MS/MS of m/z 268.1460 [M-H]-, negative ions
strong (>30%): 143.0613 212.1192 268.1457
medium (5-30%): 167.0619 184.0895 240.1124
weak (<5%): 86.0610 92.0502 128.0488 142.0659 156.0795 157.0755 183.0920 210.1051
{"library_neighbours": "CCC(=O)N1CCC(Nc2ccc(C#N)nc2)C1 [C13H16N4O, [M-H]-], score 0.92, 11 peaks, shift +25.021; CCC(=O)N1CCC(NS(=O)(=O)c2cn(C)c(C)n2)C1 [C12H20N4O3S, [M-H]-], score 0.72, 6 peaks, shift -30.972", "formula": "C16H19N3O", "name": "1-{3-[(quinolin-4-yl)amino]pyrrolidin-1-yl}propan-1-one", "smiles": "CCC(=O)N1CCC(Nc2ccnc3ccccc23)C1", "instrument": "Bruker timsTOF Pro 2", "collision_energy": "stepped 20/40/60 eV", "ccs": "168.7"}
